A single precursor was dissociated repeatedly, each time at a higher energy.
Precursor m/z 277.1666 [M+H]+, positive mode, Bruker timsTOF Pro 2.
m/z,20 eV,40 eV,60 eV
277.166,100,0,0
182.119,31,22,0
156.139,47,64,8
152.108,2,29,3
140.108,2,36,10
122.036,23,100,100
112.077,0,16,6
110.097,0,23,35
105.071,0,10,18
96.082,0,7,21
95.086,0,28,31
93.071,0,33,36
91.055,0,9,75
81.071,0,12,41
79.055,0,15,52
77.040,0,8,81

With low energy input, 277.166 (C14H21N4O2+) is the prominent product ion; with high energy input, 122.036 (C5H4N3O+) is.
formula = C14H20N4O2
smiles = c1cnnc(NC(=O)N2CCC3(CCOCC3)CC2)c1
